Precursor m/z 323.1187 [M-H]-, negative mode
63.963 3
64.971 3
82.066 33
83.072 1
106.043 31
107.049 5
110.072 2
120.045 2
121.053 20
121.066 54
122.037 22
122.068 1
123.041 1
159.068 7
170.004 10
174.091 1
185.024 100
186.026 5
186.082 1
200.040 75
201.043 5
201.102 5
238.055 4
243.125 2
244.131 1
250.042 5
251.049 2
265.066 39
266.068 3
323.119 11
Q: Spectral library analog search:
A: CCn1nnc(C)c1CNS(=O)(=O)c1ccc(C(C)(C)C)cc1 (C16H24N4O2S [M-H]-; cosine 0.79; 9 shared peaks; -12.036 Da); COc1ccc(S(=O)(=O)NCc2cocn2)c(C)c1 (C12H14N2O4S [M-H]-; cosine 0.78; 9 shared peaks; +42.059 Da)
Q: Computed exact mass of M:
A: 324.1256
Q: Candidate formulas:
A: C14H20N4O3S (+1.1 ppm), C11H24N4O3S2 (-9.3 ppm), C14H25FO3S2 (+9.4 ppm); 49 CHNOPSFCl formulas within 10 ppm
Q: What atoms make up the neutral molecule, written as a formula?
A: C14H20N4O3S
Q: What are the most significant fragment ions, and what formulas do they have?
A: 200.040 C8H10NO3S-, 170.004 C5H4N3O2S-, 121.066 C8H9O-, 121.053 C5H5N4-, 106.043 C5H4N3-
Q: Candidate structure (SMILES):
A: S(=O)(=O)(NCc1c(C)nnn1CC)c1ccc(OC)cc1C
Q: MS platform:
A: Bruker timsTOF Pro 2
Q: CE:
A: 40 eV
Q: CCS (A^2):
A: 176.4
